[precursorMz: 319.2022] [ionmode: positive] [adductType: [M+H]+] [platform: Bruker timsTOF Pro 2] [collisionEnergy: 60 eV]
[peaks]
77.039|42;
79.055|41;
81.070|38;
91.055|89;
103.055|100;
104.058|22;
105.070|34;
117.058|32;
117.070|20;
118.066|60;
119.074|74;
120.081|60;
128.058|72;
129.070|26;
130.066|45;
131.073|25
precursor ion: C18H27N2O3+
formula: C18H26N2O3
smiles: COC1CCC(NC(=O)N2CCOC(c3ccccc3)C2)CC1
name: N-(4-methoxycyclohexyl)-2-phenylmorpholine-4-carboxamide
